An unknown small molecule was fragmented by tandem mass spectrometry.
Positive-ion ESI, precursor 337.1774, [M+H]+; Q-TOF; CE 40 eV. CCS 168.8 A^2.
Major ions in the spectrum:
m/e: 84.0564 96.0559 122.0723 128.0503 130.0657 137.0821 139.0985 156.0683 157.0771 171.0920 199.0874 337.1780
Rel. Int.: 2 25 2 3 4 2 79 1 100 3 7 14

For [M+H]+ the neutral molecule weighs 337.1774 - 1.0073 = 336.1701.
Candidate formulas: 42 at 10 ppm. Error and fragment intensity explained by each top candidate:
C18H20N6O +0.8 ppm, 100%
C15H21FN6O2 -2.6 ppm, 100%
C16H25N4O2P -4.1 ppm, 100%
C17H25ClN4O -4.7 ppm, 97%
C15H24N6OS -9.2 ppm, 100%
Parsimony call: C18H20N6O (+0.8 ppm, RDBE 12) beats C15H21FN6O2, which covers the fragments equally but needs more heteroatom kinds.
Key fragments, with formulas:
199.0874 C12H11N2O+, loss of C6H10N4
171.0920 C11H11N2+, loss of C7H10N4O
157.0771 C10H9N2+, loss of C8H12N4O
139.0985 C6H11N4+, loss of C12H10N2O
96.0559 C4H6N3+, loss of C14H15N3O
ID: Cc1nnc2n1CCN(C(=O)CCc1cnn(-c3ccccc3)c1)C2  FORMULA: C18H20N6O
